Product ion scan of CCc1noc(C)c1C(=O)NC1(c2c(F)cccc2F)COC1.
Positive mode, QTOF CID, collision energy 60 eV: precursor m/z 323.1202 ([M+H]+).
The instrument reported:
mz 67.0299 I 19
mz 68.0139 I 21
mz 74.0161 I 6
mz 75.0237 I 28
mz 96.0451 I 6
mz 99.0235 I 11
mz 101.0389 I 100
mz 109.0448 I 22
mz 119.0295 I 27
mz 121.0451 I 32
mz 127.0357 I 45
mz 129.0450 I 7
mz 139.0357 I 19
mz 141.0516 I 11
mz 147.0357 I 8
mz 194.0420 I 6
Collision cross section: 165.9
